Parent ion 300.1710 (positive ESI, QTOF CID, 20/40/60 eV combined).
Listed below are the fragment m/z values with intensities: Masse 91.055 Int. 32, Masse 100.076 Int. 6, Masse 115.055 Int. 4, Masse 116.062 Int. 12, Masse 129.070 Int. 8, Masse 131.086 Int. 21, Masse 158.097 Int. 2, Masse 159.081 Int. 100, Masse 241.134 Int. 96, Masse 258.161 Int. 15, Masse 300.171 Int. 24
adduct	[M+H]+
formula	C17H21N3O2
groups	amide, benzene ring
smiles	CC(=O)NC(C)(C)c1noc(-c2ccc3c(c2)CCCC3)n1
